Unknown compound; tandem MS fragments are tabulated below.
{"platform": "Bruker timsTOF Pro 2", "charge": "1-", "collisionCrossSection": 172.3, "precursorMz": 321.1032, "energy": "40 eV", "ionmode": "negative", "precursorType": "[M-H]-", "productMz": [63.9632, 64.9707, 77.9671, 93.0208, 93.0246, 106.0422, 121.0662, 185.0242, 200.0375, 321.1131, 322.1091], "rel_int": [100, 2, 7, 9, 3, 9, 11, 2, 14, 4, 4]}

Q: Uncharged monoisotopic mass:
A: 322.1100
Q: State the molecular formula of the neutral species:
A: C14H18N4O3S
Q: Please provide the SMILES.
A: COc1cccc(CS(=O)(=O)NC2CCCn3ncnc32)c1
Q: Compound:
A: 1-(3-methoxyphenyl)-N-{5H,6H,7H,8H-[1,2,4]triazolo[1,5-a]pyridin-8-yl}methanesulfonamide
